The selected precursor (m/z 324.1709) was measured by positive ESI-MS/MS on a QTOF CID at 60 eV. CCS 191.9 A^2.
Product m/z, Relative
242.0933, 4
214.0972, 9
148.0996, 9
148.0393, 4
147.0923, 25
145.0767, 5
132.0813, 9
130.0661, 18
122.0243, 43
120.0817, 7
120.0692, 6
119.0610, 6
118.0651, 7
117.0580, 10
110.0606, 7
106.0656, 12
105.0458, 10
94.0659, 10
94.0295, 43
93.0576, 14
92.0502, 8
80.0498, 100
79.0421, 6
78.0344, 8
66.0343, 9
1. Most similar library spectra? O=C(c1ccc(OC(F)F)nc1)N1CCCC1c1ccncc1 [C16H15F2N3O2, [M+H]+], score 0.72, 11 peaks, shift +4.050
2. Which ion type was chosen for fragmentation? [M+H]+
3. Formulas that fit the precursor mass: C11H23ClFN7O (-0.1 ppm), C19H21N3O2 (+0.8 ppm), C16H22FN3O3 (-2.8 ppm), C13H26ClN3O4 (+7.5 ppm), C12H26N3O5P (+8.1 ppm); 29 CHNOPSFCl formulas within 10 ppm
4. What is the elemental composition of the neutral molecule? C19H21N3O2
5. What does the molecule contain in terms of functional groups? amide; pyridine; pyrrolidine
6. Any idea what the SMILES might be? O=C(c1ccnc(OC2CCC2)c1)N1CCCC1c1ccncc1
